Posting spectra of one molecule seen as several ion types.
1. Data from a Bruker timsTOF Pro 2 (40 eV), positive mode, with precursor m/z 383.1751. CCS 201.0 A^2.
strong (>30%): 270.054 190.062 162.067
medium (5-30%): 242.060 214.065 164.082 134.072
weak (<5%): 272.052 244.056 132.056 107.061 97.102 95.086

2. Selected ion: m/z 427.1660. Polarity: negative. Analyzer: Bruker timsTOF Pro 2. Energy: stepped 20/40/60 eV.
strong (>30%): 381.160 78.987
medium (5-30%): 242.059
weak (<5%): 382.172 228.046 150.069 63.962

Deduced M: 382.1678 from 383.1751 as [M+H]+; 382.1678 from 427.1660 as [M+HCOO]-.
FORMULA	C17H26N4O4S
FRAGMENTS	from the [M+HCOO]- precursor, 381.160 C17H25N4O4S-, 242.059 C9H12N3O3S-, 78.987 CH3O2S-, 63.962 O2S-
SMILES	O=S(C)(=O)N1CCc2c(ncn(CC(=O)NC3CCC(C)CC3)c2=O)C1
NAME	2-{7-methanesulfonyl-4-oxo-3H,4H,5H,6H,7H,8H-pyrido[3,4-d]pyrimidin-3-yl}-N-(4-methylcyclohexyl)acetamide
